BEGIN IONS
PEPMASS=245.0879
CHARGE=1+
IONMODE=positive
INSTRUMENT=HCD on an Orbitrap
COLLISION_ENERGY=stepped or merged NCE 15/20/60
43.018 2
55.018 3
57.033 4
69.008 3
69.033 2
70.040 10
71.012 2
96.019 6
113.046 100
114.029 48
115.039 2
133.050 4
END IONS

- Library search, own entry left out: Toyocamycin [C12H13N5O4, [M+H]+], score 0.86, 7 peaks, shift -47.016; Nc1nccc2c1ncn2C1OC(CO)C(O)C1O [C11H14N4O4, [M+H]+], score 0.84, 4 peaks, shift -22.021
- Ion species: [M+H]+
- Formula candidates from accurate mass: C8H12N4O5 (-0.6 ppm), C14H10F2N2 (-2.4 ppm), C9H13FN4OS (+5.0 ppm); 11 CHNOPSFCl formulas within 5 ppm
- Which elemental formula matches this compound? C8H12N4O5
- Interpreted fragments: 133.050 C5H9O4+; 113.046 C3H5N4O+; 96.019 C3H2N3O+; 70.040 C2H4N3+; 57.033 C3H5O+; 55.018 C3H3O+
- Unsaturation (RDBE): 5
- Groups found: amide, alcohol
- Best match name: ribavirin
- Give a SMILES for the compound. NC(=O)c1ncn(C2OC(CO)C(O)C2O)n1
